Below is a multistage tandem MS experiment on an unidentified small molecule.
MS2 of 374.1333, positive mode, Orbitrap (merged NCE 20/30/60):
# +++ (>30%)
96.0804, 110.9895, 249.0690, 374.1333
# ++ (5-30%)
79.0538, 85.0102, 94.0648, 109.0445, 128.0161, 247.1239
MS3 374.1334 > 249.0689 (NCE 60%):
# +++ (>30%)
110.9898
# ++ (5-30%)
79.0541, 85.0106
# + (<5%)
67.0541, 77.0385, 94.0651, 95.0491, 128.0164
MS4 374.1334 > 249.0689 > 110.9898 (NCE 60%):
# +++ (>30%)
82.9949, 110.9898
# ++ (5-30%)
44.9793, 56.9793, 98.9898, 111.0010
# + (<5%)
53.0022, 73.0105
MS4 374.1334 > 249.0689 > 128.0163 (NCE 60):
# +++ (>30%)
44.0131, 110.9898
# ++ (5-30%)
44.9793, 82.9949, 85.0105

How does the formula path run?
C19H21FN3O2S+ -(C7H8FN)-> C12H13N2O2S+ -(C7H10N2O)-> C5H3OS+
C19H21FN3O2S+ -(C7H8FN)-> C12H13N2O2S+ -(C7H7NO)-> C5H6NOS+
{"adduct": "[M+H]+", "formula": "C19H20FN3O2S", "smiles": "O=C(NC1CC2CC1N(C(=O)NCc1cccc(F)c1)C2)c1cccs1", "name": "N-[(3-FLUOROPHENYL)METHYL]-6-(THIOPHENE-2-AMIDO)-2-AZABICYCLO[2.2.1]HEPTANE-2-CARBOXAMIDE"}
